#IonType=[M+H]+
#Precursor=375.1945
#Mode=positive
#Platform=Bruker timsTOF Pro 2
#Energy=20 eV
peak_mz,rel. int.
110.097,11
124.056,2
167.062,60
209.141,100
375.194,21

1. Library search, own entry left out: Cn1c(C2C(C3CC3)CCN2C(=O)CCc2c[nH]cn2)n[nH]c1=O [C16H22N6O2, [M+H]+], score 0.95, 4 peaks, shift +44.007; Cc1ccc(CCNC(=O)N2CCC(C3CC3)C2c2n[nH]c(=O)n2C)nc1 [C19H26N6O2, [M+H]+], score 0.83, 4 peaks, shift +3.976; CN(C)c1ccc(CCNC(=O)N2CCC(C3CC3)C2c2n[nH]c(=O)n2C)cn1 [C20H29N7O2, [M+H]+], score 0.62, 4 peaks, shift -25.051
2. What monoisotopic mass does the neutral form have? 374.1867
3. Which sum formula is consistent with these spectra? C18H23FN6O2
4. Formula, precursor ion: C18H24FN6O2+
5. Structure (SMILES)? Cn1c(C2C(C3CC3)CCN2C(=O)NCCc2ncccc2F)n[nH]c1=O
